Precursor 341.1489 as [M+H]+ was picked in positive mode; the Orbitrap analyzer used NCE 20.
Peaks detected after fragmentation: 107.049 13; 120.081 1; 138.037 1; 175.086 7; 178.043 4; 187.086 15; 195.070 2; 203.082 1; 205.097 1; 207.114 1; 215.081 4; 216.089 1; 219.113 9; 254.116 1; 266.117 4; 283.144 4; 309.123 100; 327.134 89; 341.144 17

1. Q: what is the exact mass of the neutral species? 340.1423
2. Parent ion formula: C19H21N2O4+
3. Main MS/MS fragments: 327.134 C18H19N2O4+, 309.123 C18H17N2O3+, 219.113 C12H15N2O2+, 187.086 C11H11N2O+, 107.049 C7H7O+
4. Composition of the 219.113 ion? C12H15N2O2+
5. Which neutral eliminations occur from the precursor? CH4O (methanol) to 309.123
6. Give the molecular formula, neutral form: C19H20N2O4
7. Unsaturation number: 11
8. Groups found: amide, methoxy, carbamate, benzene ring
9. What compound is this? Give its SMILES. COC(=O)N1CCc2ccc(NC(=O)COc3ccccc3)cc2C1
